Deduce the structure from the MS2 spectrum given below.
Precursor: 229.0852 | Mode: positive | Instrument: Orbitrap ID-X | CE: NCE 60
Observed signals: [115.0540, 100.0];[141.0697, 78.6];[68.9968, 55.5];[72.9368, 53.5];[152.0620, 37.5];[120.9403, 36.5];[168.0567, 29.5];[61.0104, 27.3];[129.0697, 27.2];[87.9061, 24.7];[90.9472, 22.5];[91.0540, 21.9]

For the [M+H-H2O]+ case the neutral comes to 229.0852 + 17.0033 = 246.0885 Da.
Formula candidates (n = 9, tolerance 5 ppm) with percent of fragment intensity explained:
C8H15N4O3P +1.3 ppm, 68%
C14H14O4 -2.9 ppm, 68%
C7H11FN6O3 +3.3 ppm, 68%
Fragment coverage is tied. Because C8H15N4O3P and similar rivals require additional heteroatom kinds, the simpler C14H14O4 is chosen (-2.9 ppm; RDBE 8).
Proposed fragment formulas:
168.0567 C12H8O+, loss of C2H5O2
152.0620 C12H8+, loss of C2H5O3
141.0697 C11H9+, loss of C3H4O3
129.0697 C10H9+, loss of C4H4O3
115.0540 C9H7+, loss of C5H6O3
91.0540 C7H7+, loss of C7H6O3; benzyl/tropylium
68.9968 C3HO2+, loss of C11H12O
Fragments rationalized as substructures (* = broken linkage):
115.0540 *C(*)C=Cc1ccccc1
This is (2S,3S)-3-hydroxy-4-methoxy-2-[(E)-2-phenylethenyl]-2,3-dihydropyran-6-one (C14H14O4): C(=Cc1ccccc1)C1OC(=O)C=C(OC)C1O
